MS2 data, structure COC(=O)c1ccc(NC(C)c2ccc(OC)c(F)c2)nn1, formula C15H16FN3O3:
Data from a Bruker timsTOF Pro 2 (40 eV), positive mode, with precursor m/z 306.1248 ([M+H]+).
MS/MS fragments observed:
over 30%	122.035 153.072
5 to 30%	94.040 103.054 121.045 138.048
up to 5%	67.029 77.039 105.070 109.045 118.042 123.061 125.040 133.065 154.061
Collision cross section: 173.6
